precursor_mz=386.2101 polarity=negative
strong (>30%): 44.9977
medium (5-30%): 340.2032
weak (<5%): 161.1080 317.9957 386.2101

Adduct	[M+HCOO]-
Neutral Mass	341.2103
Candidate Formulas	C17H28FN3O3 (+1.3 ppm), C14H33Cl2N5 (+1.7 ppm), C12H32ClN7S (-2.8 ppm), C20H27N3O2 (+4.6 ppm); 14 CHNOPSFCl formulas within 5 ppm
Formula	C20H27N3O2
Precursor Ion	C21H28N3O4-
Rdbe	9
Smiles	O=C(Nc1ccccc1N1CCCC1)NC1C2CCOC2C12CCC2
Instrument	Orbitrap ID-X
Collision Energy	NCE 15%
